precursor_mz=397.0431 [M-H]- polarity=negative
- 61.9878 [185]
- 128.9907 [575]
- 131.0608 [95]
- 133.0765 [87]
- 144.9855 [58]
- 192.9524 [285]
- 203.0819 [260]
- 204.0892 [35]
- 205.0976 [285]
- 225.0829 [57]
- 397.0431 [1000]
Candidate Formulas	C14H10F3N6O3P (-0.1 ppm), C17H16ClFN2O4S (+0.1 ppm), C13H6F4N8O3 (+1.2 ppm), C13H15ClN8OS2 (+1.3 ppm), C12H12Cl2N10O2 (-4.5 ppm); 125 CHNOPSFCl formulas within 5 ppm
Formula	C17H16ClFN2O4S
Fragments	205.0976 C11H13N2O2-, 203.0819 C11H11N2O2-, 133.0765 C8H9N2-, 131.0608 C8H7N2-, 128.9907 C6H3ClF-
Smiles	COCC(=O)N1CCc2c(NS(=O)(=O)c3cc(F)ccc3Cl)cccc21
Instrument	Orbitrap ID-X
Collision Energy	stepped or merged NCE 20/45/60
